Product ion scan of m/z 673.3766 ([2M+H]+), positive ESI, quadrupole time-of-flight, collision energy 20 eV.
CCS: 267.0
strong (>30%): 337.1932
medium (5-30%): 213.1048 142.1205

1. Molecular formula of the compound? C18H25FN2O3
2. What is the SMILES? COc1cc(C(C)NC(=O)NC2CCOC(C3CC3)C2)ccc1F
3. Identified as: 1-(2-cyclopropyloxan-4-yl)-3-[1-(4-fluoro-3-methoxyphenyl)ethyl]urea
